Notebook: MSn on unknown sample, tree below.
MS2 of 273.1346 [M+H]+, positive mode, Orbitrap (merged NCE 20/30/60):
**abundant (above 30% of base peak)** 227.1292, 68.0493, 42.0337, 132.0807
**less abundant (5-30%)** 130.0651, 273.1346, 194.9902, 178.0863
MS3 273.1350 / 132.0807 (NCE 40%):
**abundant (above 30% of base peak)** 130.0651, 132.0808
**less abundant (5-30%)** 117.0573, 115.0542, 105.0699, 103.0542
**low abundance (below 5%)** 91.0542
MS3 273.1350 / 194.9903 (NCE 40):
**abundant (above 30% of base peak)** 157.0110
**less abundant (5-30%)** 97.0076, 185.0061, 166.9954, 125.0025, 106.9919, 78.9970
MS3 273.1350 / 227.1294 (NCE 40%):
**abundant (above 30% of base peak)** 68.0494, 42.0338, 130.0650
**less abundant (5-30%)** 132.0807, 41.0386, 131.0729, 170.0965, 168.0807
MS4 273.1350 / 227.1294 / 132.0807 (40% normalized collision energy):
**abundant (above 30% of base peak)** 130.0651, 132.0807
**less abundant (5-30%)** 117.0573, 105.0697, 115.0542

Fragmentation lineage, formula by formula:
C14H17N4O2+, minus C5H7N3O2 gives C9H10N+
C14H17N4O2+, minus CH2O2 gives C13H15N4+, minus C4H5N3 gives C9H10N+
1. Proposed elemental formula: C14H16N4O2
2. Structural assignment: Cn1cc(CN2Cc3ccccc3CC2C(=O)O)nn1
